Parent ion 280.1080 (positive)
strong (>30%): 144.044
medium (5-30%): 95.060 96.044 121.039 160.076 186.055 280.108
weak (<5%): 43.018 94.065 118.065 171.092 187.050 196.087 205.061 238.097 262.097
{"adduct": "[M+H]+", "neutral_mass": "279.1008", "formula": "C16H13N3O2", "rdbe": "12", "smiles": "Cc1onc(-c2ccccc2)c1C(=O)Nc1ccncc1", "name": "5-methyl-3-phenyl-N-(pyridin-4-yl)-1,2-oxazole-4-carboxamide", "instrument": "Orbitrap ID-X", "collision_energy": "NCE 30%"}
